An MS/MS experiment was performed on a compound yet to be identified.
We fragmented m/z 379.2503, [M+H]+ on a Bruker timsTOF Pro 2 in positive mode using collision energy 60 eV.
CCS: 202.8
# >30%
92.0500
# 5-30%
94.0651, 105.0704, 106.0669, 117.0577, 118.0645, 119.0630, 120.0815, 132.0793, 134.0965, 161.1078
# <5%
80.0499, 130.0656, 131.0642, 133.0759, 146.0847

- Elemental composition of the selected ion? C23H31N4O+
- Anyone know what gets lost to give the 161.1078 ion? C13H18N2O
- Which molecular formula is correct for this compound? C23H30N4O
- Assigned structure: C1CC1N(CC(=O)N1CCN(Cc2ccccc2C)CC1)Cc1ccccn1
